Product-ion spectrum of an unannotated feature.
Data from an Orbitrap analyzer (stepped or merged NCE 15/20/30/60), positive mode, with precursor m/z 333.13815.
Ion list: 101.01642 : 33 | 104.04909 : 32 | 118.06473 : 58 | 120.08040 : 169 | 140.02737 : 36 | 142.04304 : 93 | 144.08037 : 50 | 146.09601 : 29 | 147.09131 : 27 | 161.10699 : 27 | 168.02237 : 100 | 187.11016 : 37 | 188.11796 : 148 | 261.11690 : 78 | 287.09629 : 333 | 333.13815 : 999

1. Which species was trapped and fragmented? [M+H]+
2. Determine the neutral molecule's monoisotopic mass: 332.1307
3. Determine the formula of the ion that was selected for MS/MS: C16H21N4O2S+
4. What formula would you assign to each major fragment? 287.09629 C14H15N4OS+, 261.11690 C13H17N4S+, 168.02237 C6H6N3OS+, 144.08037 C10H10N+, 142.04304 C5H8N3S+, 140.02737 C5H6N3S+, 120.08040 C8H10N+, 118.06473 C8H8N+
5. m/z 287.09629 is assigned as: C14H15N4OS+
6. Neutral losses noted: C2H6O (ethanol) to 287.09629
7. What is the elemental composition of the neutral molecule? C16H20N4O2S
8. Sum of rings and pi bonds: 9
9. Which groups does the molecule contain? ester; aniline nitrogen; benzene ring; piperazine; thiazole
10. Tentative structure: CCOC(=O)c1sc(N2CCN(c3ccccc3)CC2)nc1N
